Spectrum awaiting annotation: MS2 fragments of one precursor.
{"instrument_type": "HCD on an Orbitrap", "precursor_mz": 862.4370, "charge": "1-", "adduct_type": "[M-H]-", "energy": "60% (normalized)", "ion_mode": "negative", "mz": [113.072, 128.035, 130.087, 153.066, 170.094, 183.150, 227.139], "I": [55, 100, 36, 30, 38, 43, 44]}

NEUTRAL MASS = 863.4429
FRAGMENTS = 227.139 C11H19N2O3-; 183.150 C10H19N2O-; 130.087 C6H12NO2-
FORMULA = C44H61N7O11
SMILES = CCC(C)C(NC(=O)C1CCCN1C(=O)C(CCC(=O)O)NC(=O)C(NC(=O)C(Cc1ccccc1)NC(=O)C1CCCN1C(=O)C(N)Cc1ccc(O)cc1)C(C)C)C(=O)O
NAME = H-Tyr-Pro-Phe-Val-Glu-Pro-Ile-OH
